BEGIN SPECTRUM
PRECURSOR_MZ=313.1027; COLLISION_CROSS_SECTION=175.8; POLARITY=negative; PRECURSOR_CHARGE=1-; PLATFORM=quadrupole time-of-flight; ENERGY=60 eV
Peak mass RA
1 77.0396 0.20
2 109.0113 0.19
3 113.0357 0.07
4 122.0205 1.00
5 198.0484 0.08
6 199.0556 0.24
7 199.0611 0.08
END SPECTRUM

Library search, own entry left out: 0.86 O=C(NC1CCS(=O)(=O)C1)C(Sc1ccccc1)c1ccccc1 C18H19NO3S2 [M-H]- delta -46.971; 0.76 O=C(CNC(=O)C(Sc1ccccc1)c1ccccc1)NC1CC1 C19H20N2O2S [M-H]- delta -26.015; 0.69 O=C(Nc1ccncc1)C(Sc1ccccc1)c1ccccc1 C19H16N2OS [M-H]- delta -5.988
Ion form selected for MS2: [M-H]-
Formula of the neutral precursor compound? C17H18N2O2S
What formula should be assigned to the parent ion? C17H17N2O2S-
Can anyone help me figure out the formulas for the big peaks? 122.0205 C7H6S-; 113.0357 C4H5N2O2-; 109.0113 C6H5S-; 77.0396 C6H5-
Substructures: amide, thioether, benzene ring
Q: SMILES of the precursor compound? CC(NC(=O)C(Sc1ccccc1)c1ccccc1)C(N)=O
